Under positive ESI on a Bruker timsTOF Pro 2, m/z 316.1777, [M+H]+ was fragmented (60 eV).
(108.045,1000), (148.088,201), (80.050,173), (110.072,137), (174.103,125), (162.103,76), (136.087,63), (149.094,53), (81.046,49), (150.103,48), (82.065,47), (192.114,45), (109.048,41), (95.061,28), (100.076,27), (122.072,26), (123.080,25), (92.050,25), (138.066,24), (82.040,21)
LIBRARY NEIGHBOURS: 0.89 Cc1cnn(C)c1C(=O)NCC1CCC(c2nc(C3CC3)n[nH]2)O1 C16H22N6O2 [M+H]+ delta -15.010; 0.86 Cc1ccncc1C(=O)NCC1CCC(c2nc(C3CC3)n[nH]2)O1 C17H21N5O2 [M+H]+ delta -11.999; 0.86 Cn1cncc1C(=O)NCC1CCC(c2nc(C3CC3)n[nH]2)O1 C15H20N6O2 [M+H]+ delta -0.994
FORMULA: C16H21N5O2
GROUPS: amide
SMILES: Cc1c[nH]cc1C(=O)NCC1CCC(c2nc(C3CC3)n[nH]2)O1
